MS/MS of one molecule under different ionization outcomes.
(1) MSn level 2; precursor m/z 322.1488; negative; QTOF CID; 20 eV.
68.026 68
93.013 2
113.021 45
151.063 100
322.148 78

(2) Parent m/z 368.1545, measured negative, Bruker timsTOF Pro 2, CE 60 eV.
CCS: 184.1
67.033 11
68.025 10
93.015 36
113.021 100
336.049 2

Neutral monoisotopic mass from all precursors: 323.1561 from 322.1488 as [M-H]-; 323.1563 from 368.1545 as [M+HCOO]-.
Best-fit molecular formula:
C15H19F2N5O
MS2 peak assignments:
from the [M-H]- precursor, 151.063 C6H7N4O-; 113.021 C6H3F2-; 68.026 C2H2N3-
Structure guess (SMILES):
C(CCn1cncn1)NC(=O)N(C)C(C)c1ccc(F)c(F)c1
